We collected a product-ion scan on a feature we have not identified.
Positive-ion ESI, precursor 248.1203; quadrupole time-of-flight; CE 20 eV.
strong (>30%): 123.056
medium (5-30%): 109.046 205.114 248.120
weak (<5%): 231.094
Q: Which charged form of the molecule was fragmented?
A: [M+H]+
Q: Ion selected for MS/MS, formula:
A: C13H15FN3O+
Q: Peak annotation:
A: 123.056 C6H7N2O+, 109.046 C7H6F+
Q: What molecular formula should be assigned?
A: C13H14FN3O
Q: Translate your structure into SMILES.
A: Cc1cc(C(=O)NCc2cccc(F)c2)nn1C
